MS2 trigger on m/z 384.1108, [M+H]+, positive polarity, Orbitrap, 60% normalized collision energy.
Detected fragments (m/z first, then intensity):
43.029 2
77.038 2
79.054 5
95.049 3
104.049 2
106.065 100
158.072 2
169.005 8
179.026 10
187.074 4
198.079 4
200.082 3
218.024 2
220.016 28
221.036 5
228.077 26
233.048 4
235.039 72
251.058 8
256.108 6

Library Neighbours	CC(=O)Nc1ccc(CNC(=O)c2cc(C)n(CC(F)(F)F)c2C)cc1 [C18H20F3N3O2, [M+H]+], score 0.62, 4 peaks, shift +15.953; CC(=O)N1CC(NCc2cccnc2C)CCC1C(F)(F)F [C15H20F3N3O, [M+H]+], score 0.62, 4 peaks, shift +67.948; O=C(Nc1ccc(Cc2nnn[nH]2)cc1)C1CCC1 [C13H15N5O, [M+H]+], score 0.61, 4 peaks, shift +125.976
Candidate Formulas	C20H18ClN3O3 (-0.4 ppm), C17H18FNO8 (+4.9 ppm), C19H15F2N5S (+5.0 ppm); 66 CHNOPSFCl formulas within 5 ppm
Formula	C20H18ClN3O3
Diagnostic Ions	77.038 = phenyl
Smiles	COc1ccc(-c2ccc(C=NNC(=O)CNc3ccccc3)o2)cc1Cl
